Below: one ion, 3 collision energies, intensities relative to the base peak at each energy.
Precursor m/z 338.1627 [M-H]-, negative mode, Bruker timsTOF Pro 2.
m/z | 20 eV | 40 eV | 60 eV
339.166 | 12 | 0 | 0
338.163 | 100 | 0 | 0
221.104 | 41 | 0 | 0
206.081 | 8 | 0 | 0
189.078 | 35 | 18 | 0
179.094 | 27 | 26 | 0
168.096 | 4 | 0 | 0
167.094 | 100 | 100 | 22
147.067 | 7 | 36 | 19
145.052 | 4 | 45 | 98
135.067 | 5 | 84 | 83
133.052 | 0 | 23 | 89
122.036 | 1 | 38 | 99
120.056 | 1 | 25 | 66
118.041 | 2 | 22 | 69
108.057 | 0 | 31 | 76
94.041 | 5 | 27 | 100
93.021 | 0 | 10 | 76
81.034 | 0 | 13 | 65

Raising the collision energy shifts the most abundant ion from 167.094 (C7H11N4O-) to 94.041 (C4H4N3-).
fragments	189.078 C9H9N4O-; 179.094 C8H11N4O-; 167.094 C7H11N4O-; 147.067 C7H7N4-; 145.052 C7H5N4-; 135.067 C6H7N4-; 133.052 C6H5N4-; 122.036 C5H4N3O-
formula	C18H21N5O2
smiles	COC1CC(c2ncn[nH]2)N(Cc2cc(-c3ccc(C)cc3)no2)C1
